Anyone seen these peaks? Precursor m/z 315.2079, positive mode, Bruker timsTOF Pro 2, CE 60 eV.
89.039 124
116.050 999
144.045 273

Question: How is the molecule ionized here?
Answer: [M+H]+
Question: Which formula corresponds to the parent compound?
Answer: C19H26N2O2
Question: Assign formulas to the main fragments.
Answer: 144.045 C9H6NO+; 116.050 C8H6N+
Question: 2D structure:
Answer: COCCC1(CNC(=O)c2ccc3cc[nH]c3c2)CCCCC1
